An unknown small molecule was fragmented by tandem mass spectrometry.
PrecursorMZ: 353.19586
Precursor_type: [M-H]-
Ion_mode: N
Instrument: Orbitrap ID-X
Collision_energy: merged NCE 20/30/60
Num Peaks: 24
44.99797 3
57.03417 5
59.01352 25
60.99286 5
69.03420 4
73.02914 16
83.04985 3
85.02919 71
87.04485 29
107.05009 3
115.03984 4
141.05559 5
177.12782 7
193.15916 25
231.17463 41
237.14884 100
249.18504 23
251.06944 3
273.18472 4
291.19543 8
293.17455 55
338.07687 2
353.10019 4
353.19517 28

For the [M-H]- case the neutral comes to 353.19586 + 1.0073 = 354.2031 Da.
Considering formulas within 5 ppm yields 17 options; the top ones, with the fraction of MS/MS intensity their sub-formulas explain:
C13H31N4O5P -0.2 ppm, 94%
C14H31ClN4O4 -0.7 ppm, 65%
C12H27FN6O5 +1.2 ppm, 93%
C19H30O6 -3.1 ppm, 98%
C15H26N6O4 +4.5 ppm, 68%
Going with C19H30O6 here - most fragments fit it, -3.1 ppm off, RDBE 5.
Fragment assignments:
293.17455 C17H25O4-, loss of acetic acid (C2H4O2)
237.14884 C14H21O3-, loss of C5H8O3
231.17463 C16H23O-, loss of C3H6O5
87.04485 C4H7O2-, loss of C15H22O4
85.02919 C4H5O2-, loss of C15H24O4
Here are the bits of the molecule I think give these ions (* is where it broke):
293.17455 *C1C(O)C(C)(O)C(C=CC(=O)O)C2(C)CCCC(C)(C)C12
85.02919 *C(*)C=CC(=O)O
Compound: CC(=O)OC1C(O)C(C)(O)C(C=CC(=O)O)C2(C)CCCC(C)(C)C12; Formula: C19H30O6
